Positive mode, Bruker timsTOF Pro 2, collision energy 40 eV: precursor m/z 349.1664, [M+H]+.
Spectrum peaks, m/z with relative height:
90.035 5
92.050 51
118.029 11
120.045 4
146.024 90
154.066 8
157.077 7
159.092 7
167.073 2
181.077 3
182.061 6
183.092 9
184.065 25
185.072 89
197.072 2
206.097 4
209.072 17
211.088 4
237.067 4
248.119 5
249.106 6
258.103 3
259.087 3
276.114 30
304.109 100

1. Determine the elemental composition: C20H20N4O2
2. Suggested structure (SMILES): c1ccn(Cc2cccnc2)c1C(=O)Nc1cccc(C(=O)NCC)c1
3. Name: N-[3-(ethylcarbamoyl)phenyl]-1-[(pyridin-3-yl)methyl]-1H-pyrrole-2-carboxamide
